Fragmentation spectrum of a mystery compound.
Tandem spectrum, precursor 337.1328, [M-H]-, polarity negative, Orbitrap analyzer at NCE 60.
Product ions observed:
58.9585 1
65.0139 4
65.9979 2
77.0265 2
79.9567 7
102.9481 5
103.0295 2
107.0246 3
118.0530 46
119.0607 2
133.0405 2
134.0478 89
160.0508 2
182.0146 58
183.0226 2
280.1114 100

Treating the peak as [M-H]- leaves a neutral of 337.1328 + 1.0073 = 338.1401 Da.
Mass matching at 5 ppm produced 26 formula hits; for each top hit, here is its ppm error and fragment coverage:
C9H23N8O2PS -0.5 ppm, 95%
C10H23ClN8OS -1.0 ppm, 95%
C15H22N4O3S -3.5 ppm, 97%
C13H16F2N8O -4.3 ppm, 78%
C15H19F5N2O -5.0 ppm, 95%
The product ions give C15H22N4O3S and C15H19F5N2O the same support; formula: C15H22N4O3S (-3.5 ppm, RDBE 7).
Sub-formulas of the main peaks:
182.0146 C7H6N2O2S-, loss of C8H15N2O
79.9567 O3S-, loss of C15H21N4
65.0139 C3HN2-, loss of C12H20N2O3S
Confirmed: Cc1nnc(-c2c(C)[nH]c(C)c2S(=O)(=O)N2CCCC(C)C2)o1 (C15H22N4O3S).
